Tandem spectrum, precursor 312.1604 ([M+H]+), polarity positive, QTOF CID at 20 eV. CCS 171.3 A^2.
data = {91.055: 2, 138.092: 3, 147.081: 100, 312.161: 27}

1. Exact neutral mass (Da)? 311.1521
2. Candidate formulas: C12H27ClN3O2P (+0.6 ppm), C19H21NO3 (+3.1 ppm), C14H30ClNS2 (+7.4 ppm), C14H19F2N5O (-8.5 ppm); 27 CHNOPSFCl formulas within 10 ppm
3. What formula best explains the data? C19H21NO3
4. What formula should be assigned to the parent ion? C19H22NO3+
5. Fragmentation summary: 147.081 C10H11O+
6. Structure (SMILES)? C1COc2ccccc2C1(C)C(=O)NCCc1cccc(O)c1
7. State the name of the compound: N-[2-(3-hydroxyphenyl)ethyl]-4-methyl-3,4-dihydro-2H-1-benzopyran-4-carboxamide
